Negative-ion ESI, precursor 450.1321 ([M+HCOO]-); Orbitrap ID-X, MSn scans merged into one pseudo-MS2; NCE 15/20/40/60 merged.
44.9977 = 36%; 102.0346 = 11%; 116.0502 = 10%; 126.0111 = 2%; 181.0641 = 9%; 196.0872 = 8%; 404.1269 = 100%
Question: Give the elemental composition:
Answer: C22H20ClN5O
Question: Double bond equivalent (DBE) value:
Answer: 15
Question: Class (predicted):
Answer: Piperazines
Question: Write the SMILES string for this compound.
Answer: N#Cc1ccc(Cn2cncc2CN2CCN(c3cccc(Cl)c3)C(=O)C2)cc1
